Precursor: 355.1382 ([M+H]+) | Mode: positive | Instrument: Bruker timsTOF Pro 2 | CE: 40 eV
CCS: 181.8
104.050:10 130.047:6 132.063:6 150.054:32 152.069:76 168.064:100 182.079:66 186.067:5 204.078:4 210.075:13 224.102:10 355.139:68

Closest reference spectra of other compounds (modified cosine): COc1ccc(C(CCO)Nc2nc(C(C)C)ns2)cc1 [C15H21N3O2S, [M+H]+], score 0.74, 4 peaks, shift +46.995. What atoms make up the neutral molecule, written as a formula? C16H17F3N4O2. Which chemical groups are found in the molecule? amide; alcohol; benzene ring; piperidine; trifluoromethyl. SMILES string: O=C(Cn1cnc(-c2ccccc2)n1)N1CCCC(O)(C(F)(F)F)C1. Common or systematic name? 1-[3-hydroxy-3-(trifluoromethyl)piperidin-1-yl]-2-(3-phenyl-1H-1,2,4-triazol-1-yl)ethan-1-one.
